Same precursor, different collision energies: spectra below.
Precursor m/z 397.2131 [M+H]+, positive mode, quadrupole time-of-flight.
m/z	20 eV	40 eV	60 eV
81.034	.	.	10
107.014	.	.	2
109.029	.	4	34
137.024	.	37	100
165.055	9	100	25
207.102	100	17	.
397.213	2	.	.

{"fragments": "207.102 C12H15O3+, 165.055 C9H9O3+, 81.034 C5H5O+", "formula": "C23H28N2O4", "smiles": "CCCOc1ccc(C(=O)N2CCCN(C(C)=O)c3ccccc32)cc1OCC"}
